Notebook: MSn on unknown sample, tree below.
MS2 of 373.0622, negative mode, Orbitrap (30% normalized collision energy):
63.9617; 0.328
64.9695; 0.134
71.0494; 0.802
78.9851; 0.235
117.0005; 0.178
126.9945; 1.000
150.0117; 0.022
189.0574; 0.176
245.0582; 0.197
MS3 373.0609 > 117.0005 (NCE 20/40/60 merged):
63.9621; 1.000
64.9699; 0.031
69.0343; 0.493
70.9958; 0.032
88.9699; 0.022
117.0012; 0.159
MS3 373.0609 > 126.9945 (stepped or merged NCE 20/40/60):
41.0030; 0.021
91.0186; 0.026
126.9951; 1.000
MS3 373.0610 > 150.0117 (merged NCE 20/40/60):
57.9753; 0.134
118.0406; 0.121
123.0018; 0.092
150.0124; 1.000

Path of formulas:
C15H18ClN2O5S- -(C7H13NO5S)-> C8H5ClN-
{"adduct": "[M-H]-", "formula": "C15H19ClN2O5S", "smiles": "CC(Oc1ccc(Cl)cc1)C(=O)NNC(=O)CC1CCS(=O)(=O)C1", "name": "2-(4-chlorophenoxy)-N'-[2-(1,1-dioxothiolan-3-yl)acetyl]propanehydrazide"}
